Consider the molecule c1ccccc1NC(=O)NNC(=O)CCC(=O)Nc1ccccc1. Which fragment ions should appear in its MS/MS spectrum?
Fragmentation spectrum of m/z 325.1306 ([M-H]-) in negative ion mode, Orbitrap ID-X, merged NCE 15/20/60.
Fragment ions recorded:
strong (>30%): 206.092 [C10H12N3O2-] 113.035 [C4H5N2O2-] 92.050 [C6H6N-]
medium (5-30%): 325.130 [C17H17N4O3-] 232.072 [C11H10N3O3-] 97.016 41.998 [CNO-]
weak (<5%): 70.029 [C3H4NO-]
